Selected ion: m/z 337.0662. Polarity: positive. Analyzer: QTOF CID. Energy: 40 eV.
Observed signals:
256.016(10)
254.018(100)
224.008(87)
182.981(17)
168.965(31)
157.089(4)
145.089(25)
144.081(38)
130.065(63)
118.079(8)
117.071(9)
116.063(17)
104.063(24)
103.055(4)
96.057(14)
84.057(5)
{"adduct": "[M+H]+", "neutral_mass": "336.0586", "precursor_ion": "C14H18BrN4O+", "formula": "C14H17BrN4O", "groups": "tertiary amine, benzene ring, morpholine, aryl bromide", "smiles": "Cn1nncc1CN1CCOC(c2ccccc2Br)C1"}
